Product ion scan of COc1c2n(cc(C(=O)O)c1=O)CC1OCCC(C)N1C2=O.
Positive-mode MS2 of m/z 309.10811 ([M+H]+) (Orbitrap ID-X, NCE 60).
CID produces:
53.00218=16(C3HO+) 55.05422=14(C4H7+) 153.00574=13(C6H3NO4+) 154.01352=19(C6H4NO4+) 168.02934=39(C7H6NO4+) 171.01641=57 191.04532=62(C9H7N2O3+) 209.05601=18(C9H9N2O4+) 210.03996=18(C9H8NO5+) 214.03496=44 220.08456=17(C11H12N2O3+) 263.10297=70(C13H15N2O4+) 281.11359=16(C13H17N2O5+) 291.09835=13(C14H15N2O5+) 309.10853=100(C14H17N2O6+)
